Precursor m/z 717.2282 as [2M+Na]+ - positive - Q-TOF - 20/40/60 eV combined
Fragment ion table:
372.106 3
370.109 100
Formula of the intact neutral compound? C18H21NO4S.
